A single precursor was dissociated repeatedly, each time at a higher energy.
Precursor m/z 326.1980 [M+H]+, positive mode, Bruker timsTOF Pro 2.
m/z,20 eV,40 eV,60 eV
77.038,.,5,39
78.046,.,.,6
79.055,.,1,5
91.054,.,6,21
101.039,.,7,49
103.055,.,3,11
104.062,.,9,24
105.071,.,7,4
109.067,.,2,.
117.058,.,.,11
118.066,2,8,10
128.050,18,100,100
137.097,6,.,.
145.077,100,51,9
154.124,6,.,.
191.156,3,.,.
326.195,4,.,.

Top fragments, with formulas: 117.058 C8H7N+, 104.062 C8H8+, 103.055 C8H7+, 101.039 C8H5+, 91.054 C7H7+, 77.038 C6H5+. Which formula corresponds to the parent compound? C18H23N5O. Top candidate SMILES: CC(NC1C2CCOC2C12CCC2)c1ccc(-n2cnnn2)cc1.
